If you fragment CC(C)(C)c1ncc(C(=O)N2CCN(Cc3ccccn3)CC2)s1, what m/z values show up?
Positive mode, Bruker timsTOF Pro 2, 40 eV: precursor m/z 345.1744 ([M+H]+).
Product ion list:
intense: 168.048 140.054
moderate: 237.106 211.091 135.092 83.991
faint: 345.176
